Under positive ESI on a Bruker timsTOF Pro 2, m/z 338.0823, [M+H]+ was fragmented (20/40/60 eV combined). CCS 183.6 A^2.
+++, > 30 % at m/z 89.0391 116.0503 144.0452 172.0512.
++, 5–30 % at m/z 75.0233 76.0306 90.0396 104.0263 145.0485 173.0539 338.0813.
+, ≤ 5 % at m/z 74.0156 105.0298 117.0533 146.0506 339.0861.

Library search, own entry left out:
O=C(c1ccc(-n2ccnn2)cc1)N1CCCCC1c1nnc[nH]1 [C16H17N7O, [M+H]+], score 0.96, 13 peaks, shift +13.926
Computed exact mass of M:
337.0746
Provide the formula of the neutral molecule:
C15H11N7OS
What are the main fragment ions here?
172.0512 C9H6N3O+; 89.0391 C7H5+; 76.0306 C6H4+; 75.0233 C6H3+
Structure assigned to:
N-[5-(thiophen-2-yl)-4H-1,2,4-triazol-3-yl]-4-(1H-1,2,3-triazol-1-yl)benzamide
Structure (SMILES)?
n1nc(-c2cccs2)[nH]c1NC(=O)c1ccc(-n2ccnn2)cc1
